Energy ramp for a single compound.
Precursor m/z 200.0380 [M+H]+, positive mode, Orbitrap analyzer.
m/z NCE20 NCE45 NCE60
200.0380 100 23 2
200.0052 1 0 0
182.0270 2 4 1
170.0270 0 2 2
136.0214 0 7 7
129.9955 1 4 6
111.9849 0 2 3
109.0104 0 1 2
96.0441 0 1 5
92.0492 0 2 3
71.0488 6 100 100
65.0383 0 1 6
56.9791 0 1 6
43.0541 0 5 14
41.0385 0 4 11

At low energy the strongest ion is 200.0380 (C8H10NO3S+), but at high energy 71.0488 (C4H7O+) outgrows it.
1. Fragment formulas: 71.0488 C4H7O+; 43.0541 C3H7+; 41.0385 C3H5+
2. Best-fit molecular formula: C8H9NO3S
3. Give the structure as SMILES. C1CCC(c2nc(C(=O)O)cs2)O1
